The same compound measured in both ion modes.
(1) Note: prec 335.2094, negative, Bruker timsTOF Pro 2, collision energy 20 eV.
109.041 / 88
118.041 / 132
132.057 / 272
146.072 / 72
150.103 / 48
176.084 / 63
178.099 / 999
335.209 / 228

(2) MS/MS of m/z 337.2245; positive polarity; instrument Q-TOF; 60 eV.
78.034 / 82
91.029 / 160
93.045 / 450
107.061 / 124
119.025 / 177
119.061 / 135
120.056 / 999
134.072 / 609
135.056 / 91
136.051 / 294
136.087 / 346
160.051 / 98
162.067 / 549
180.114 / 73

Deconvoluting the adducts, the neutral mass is 336.2167 from 335.2094 as [M-H]-, 336.2172 from 337.2245 as [M+H]+.
What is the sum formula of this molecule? C17H28N4O3
Annotate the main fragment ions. from the [M-H]- precursor, 178.099 C9H12N3O-; 146.072 C8H8N3-; 132.057 C7H6N3-; 118.041 C6H4N3-; 109.041 C5H5N2O-
Which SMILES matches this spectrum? CCOCC(NC(=O)Nc1cccnc1N1CCOCC1)C(C)C
